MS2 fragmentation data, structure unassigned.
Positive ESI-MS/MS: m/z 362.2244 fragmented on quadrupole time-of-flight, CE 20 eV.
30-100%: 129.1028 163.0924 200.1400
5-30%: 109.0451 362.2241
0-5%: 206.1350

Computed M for [M+H]+: 362.2244 - 1.0073 = 361.2171
Within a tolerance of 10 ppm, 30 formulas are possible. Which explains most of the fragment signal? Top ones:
C13H28FN9S -0.3 ppm, 79%
C20H28FN3O2 +1.6 ppm, 100%
C10H29F2N9OS -3.5 ppm, 93%
C12H27N9O4 -4.1 ppm, 91%
The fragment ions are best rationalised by C20H28FN3O2 (delta +1.6 ppm, RDBE 8).
The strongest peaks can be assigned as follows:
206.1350 C13H17FN+, loss of C7H12N2O2
200.1400 C9H18N3O2+, loss of C11H11F
163.0924 C11H12F+, loss of C9H17N3O2
129.1028 C6H13N2O+, loss of C14H16FNO
109.0451 C7H6F+, loss of C13H23N3O2; fluorobenzyl
Interpreted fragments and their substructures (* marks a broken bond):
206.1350 *C(C)NC(c1ccc(F)cc1)C1CCC1
200.1400 *NC(C)C(=O)N1CCCC(C(N)=O)C1
163.0924 *C(c1ccc(F)cc1)C1CCC1
129.1028 *N1CCCC(C(N)=O)C1
Confirmed: CC(NC(c1ccc(F)cc1)C1CCC1)C(=O)N1CCCC(C(N)=O)C1 (C20H28FN3O2).
